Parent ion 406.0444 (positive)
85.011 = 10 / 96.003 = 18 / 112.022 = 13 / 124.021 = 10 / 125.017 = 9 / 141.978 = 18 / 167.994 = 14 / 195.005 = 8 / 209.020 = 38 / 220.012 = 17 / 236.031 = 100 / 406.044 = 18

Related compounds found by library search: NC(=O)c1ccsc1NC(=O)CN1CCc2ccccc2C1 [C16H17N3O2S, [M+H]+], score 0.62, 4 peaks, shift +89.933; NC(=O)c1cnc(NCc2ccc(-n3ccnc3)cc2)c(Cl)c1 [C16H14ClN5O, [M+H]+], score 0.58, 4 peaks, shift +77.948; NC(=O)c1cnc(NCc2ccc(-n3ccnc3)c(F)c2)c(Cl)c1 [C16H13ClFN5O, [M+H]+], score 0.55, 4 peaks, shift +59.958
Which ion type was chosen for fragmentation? [M+H]+
Which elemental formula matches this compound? C18H16ClN3O2S2
rdbe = 12
Compound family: Phenol ethers
Functional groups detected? amide, benzene ring, thiazole, aryl chloride
Resolved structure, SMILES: c1(-c2nc3c(s2)CN(C(=O)COc2ccc(Cl)cc2)CC3)csc(C)n1
Name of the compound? GNF-Pf-2618
Instrument: Orbitrap ID-X, MSn scans merged into one pseudo-MS2
Energy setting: merged NCE 20/40/45/60
